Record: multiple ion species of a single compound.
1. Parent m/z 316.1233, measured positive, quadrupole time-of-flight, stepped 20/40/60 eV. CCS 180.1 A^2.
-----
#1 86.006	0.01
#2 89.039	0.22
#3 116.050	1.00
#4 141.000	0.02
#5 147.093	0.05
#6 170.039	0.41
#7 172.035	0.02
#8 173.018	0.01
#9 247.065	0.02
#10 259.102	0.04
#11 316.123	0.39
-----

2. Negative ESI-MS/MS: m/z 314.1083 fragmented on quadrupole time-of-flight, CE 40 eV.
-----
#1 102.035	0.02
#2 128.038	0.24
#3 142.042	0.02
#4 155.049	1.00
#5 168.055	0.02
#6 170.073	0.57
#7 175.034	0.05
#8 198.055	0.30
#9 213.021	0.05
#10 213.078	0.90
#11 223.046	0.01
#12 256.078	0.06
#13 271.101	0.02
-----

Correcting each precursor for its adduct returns 315.1160 from 316.1233 as [M+H]+; 315.1156 from 314.1083 as [M-H]-.
Q: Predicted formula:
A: C15H17N5OS
Q: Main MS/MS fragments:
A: from the [M+H]+ precursor, 259.102 C13H15N4S+; 170.039 C6H8N3OS+; 147.093 C9H11N2+; 116.050 C8H6N+; 89.039 C7H5+
Q: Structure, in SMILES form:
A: C(C)Cc1nsc(NC(=O)N(C)Cc2ccc(C#N)cc2)n1
Q: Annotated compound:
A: 1-[(4-cyanophenyl)methyl]-1-methyl-3-(3-propyl-1,2,4-thiadiazol-5-yl)urea
